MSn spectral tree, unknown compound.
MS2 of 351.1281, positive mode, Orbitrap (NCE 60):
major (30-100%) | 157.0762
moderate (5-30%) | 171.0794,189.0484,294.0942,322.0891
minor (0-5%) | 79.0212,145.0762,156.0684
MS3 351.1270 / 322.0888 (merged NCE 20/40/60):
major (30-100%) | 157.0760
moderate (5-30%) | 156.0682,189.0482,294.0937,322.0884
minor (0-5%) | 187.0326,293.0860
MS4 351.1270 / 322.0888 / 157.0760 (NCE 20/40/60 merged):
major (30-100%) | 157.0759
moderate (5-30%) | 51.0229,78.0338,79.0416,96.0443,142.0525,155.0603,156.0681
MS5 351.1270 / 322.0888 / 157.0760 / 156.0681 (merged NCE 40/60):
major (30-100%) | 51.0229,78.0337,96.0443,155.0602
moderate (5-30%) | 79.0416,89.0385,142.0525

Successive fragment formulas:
C19H19N4OS+, minus C2H5 gives C17H14N4OS+
1. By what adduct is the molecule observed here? [M+H]+
2. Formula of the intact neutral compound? C19H18N4OS
3. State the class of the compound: Organoheterocyclic compounds / Imidazopyridines
4. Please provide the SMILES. c1cc(OCC)ccc1Nc1nc(-c2c(C)nc3ccccn23)cs1
